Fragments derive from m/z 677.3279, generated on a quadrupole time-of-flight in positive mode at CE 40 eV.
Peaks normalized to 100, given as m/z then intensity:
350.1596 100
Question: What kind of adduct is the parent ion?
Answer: [2M+Na]+
Question: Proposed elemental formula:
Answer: C17H21N5O2
Question: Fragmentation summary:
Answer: 350.1596 C17H21N5NaO2+
